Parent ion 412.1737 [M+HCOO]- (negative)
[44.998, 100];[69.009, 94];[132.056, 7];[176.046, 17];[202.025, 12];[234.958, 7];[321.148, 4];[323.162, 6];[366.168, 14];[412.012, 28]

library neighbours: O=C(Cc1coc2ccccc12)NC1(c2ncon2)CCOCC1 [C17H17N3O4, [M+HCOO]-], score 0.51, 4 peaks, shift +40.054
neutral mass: 367.1757
formula: C18H21N7O2
fragments: 366.168 C18H20N7O2-; 176.046 C8H6N3O2-; 69.009 C2HN2O-
rdbe: 12
instrument: Orbitrap ID-X
collision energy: NCE 20
